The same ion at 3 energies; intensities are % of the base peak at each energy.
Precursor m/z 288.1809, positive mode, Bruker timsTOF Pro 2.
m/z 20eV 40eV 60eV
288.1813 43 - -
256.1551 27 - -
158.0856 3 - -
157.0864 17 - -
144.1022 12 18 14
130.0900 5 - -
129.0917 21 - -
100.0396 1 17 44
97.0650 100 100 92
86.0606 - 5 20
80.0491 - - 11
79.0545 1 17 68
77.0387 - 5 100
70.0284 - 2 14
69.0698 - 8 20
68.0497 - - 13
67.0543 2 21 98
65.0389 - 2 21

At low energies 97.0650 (C6H9O+) dominates the spectrum; 77.0387 (C6H5+) does so at high energies.
Which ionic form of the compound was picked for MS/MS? [M+H]+
Assign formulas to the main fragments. 256.1551 C13H22NO4+; 157.0864 C8H13O3+; 144.1022 C7H14NO2+; 129.0917 C7H13O2+; 100.0396 C4H6NO2+; 97.0650 C6H9O+; 86.0606 C4H8NO+; 80.0491 C5H6N+
Which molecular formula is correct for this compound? C14H25NO5
Putative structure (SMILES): C1CC(COC)(C(=O)N2CC(OC)C(OC)C2)CCO1
